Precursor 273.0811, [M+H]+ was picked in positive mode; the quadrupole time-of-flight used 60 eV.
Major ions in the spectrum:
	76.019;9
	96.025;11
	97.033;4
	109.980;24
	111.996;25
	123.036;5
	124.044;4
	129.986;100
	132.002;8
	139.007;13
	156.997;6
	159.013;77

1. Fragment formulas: 159.013 C6H5ClFN2+; 156.997 C6H3ClFN2+; 132.002 C5H4ClFN+; 129.986 C5H2ClFN+; 124.044 C6H5FN2+; 123.036 C6H4FN2+; 97.033 C5H4FN+; 96.025 C5H3FN+
2. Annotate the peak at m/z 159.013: C6H5ClFN2+
3. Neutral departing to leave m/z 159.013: C6H10O2
4. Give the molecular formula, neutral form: C12H14ClFN2O2
5. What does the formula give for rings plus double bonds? 6
6. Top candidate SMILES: CC1(C(=O)O)CCN(c2ncc(Cl)cc2F)CC1
